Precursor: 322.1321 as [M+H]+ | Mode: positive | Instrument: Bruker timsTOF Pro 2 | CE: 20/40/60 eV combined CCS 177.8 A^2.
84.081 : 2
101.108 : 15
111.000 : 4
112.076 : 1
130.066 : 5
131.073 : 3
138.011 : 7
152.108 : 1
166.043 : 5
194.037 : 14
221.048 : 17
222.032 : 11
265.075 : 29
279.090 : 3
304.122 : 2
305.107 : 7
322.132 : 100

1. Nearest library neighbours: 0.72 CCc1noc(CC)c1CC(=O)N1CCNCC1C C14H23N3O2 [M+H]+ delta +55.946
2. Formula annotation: C16H20ClN3O2
3. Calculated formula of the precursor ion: C16H21ClN3O2+
4. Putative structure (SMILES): CC1CN(C(=O)C2CCN(c3cccc(Cl)c3)C2=O)CCN1
